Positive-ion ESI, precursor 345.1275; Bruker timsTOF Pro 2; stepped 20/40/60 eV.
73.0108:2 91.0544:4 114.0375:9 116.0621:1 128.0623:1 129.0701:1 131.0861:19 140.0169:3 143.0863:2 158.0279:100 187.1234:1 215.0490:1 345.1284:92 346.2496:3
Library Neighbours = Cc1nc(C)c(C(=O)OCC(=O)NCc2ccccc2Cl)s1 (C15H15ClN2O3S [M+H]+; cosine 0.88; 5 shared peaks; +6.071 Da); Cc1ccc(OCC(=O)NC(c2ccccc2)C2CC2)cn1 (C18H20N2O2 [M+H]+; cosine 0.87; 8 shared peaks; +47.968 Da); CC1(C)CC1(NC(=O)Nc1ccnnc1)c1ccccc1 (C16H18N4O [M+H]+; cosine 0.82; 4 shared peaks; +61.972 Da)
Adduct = [M+H]+
Candidate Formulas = C18H20N2O3S (+2.2 ppm), C9H21ClN6O6 (-2.6 ppm), C16H22FO5P (+3.9 ppm), C11H14F6N6 (+5.3 ppm); 81 CHNOPSFCl formulas within 10 ppm
Formula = C18H20N2O3S
Fragments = 158.0279 C6H8NO2S+, 131.0861 C10H11+, 114.0375 C5H8NS+
Smiles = Cc1nc(C)c(C(=O)OCC(=O)NC2CCCc3ccccc32)s1
